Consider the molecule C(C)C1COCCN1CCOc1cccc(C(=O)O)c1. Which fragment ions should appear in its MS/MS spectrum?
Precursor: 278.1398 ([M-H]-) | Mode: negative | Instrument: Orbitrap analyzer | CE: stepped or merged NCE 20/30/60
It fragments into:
92.0263; 21 | 93.0342; 62 | 95.0135; 3 | 108.0212; 4 | 278.1399; 100
